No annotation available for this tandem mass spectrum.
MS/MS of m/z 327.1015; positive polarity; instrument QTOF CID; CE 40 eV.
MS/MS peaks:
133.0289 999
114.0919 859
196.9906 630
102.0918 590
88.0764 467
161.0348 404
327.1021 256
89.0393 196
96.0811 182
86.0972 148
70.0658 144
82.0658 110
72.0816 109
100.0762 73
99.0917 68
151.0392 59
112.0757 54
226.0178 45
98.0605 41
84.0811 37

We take [M+H]+, so the intact neutral weighs 327.1015 - 1.0073 = 326.0942 Da.
formula_candidates=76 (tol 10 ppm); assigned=C14H18N2O5S; error=+1.8 ppm; rdbe=7
Top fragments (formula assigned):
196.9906 C8H5O4S+, loss of C6H14N2O
133.0289 C8H5O2+, loss of C6H14N2O3S
114.0919 C6H12NO+, loss of C8H7NO4S
102.0918 C5H12NO+, loss of C9H7NO4S
88.0764 C4H10NO+, loss of C10H9NO4S
Substructures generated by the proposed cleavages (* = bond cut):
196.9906 *S(=O)(=O)c1ccc2c(c1)C(=O)OC2
133.0289 *c1ccc2c(c1)C(=O)OC2
114.0919 *CC1CN(C)CCO1
102.0918 *C1CN(C)CCO1
Compound: CN1CCOC(CNS(=O)(=O)c2ccc3c(c2)C(=O)OC3)C1; Formula: C14H18N2O5S
